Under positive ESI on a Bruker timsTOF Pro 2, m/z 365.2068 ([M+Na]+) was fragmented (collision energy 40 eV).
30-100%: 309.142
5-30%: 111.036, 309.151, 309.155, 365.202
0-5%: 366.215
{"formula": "C18H26N6O", "fragments": "309.155 C15H20N5NaO+, 309.142 C14H18N6NaO+", "name": "1-tert-butyl-N-(5-cyclopentyl-4H-1,2,4-triazol-3-yl)-5-cyclopropyl-1H-pyrazole-3-carboxamide", "smiles": "CC(C)(C)n1nc(C(=O)Nc2nnc(C3CCCC3)[nH]2)cc1C1CC1"}
